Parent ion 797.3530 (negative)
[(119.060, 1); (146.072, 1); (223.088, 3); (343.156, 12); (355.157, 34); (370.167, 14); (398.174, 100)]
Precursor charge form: [2M-H]-. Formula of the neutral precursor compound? C22H21N7O. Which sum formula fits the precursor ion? C44H41N14O2-. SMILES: O=C(Nc1ccc(Cc2nnn[nH]2)cc1)C1CCn2c(cnc2-c2ccccc2)C1. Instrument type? Bruker timsTOF Pro 2. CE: 60 eV. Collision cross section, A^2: 284.2.
